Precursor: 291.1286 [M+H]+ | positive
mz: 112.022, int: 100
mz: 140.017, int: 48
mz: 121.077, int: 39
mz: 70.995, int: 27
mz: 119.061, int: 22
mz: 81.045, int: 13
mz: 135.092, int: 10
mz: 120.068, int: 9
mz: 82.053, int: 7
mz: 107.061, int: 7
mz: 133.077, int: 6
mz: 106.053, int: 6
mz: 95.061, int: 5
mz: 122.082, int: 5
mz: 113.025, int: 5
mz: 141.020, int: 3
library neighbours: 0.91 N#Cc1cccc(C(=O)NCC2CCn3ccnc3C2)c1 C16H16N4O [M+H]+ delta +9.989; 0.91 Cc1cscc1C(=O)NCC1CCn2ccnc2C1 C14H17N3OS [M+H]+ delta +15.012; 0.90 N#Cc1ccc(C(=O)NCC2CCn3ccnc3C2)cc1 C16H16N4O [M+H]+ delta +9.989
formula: C14H18N4OS
rdbe: 8
smiles: Cc1nc(C)c(C(=O)NCC2CCc3nccn3C2)s1
instrument: Bruker timsTOF Pro 2
collision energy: 60 eV
ccs: 170.5
